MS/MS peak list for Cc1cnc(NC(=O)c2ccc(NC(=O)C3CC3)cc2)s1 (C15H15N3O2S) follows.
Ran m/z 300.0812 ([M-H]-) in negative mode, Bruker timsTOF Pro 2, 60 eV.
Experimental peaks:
short (≤ 5 %): 118.031 [C7H4NO-],228.086. medium (5–30 %): 78.023,97.995 [C3H2N2S-],112.010 [C4H4N2S-],160.052,160.077 [C10H10NO-],186.031,228.079. tall (> 30 %): 92.051 [C6H6N-],117.046 [C7H5N2-],159.044 [C10H7O2-],185.073 [C11H9N2O-].
CCS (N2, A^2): 179.0
